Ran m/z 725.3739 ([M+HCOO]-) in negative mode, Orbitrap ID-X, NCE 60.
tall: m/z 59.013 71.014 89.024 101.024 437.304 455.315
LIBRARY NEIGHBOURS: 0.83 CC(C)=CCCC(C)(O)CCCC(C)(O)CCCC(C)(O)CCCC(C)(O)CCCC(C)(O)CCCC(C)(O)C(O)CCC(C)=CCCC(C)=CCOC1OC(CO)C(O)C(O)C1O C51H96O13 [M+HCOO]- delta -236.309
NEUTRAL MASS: 680.3772
FORMULA: C36H56O12
FRAGMENTS: 437.304 C29H41O3-; 71.014 C3H3O2-; 59.013 C2H3O2-
DIAGNOSTIC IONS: 59.013 = acetate or sugar cross-ring ion
CLASS: Prenol lipids / Triterpenoids
SMILES: CC1(C)CCC2(C(=O)OC3OC(CO)C(O)C(O)C3O)CCC3(C)C(=CCC4C5(C)CC(O)C(O)C(C)(C(=O)O)C5CCC43C)C2C1O
NAME: Bartogenic acid 28-O-b-D-glucopyranosyl
REPORTED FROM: Quercus robur, Barringtonia acutangula
